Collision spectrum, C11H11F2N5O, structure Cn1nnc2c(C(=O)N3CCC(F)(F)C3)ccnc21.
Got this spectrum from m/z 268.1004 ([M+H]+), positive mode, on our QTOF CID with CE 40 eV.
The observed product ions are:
{78.0339, 100}
{105.0449, 11}
{133.0516, 8}
{161.0465, 99}
Collision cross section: 152.7
